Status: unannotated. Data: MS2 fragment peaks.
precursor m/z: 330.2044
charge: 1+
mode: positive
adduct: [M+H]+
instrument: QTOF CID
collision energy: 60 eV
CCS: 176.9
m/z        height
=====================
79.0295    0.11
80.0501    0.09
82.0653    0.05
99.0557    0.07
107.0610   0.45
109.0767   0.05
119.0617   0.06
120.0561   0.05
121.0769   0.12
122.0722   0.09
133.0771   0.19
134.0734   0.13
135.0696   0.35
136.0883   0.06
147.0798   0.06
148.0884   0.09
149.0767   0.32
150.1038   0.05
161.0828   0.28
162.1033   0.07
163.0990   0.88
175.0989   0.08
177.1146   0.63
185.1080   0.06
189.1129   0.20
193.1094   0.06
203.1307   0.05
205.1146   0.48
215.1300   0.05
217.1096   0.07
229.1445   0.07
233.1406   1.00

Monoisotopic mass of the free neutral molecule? 329.1964
Write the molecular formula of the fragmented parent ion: C16H24N7O+
Interpreted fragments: 233.1406 C12H17N4O+; 177.1146 C9H13N4+; 163.0990 C8H11N4+; 161.0828 C8H9N4+; 107.0610 C6H7N2+
What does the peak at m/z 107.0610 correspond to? C6H7N2+
Which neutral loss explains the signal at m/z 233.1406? C4H7N3
Top-ranked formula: C16H23N7O
RDBE: 9
Substructures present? alcohol, aniline nitrogen, piperidine, pyrimidine
Tentative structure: Cn1cnnc1CC1(O)CCCN(c2cc(NC3CC3)ncn2)C1
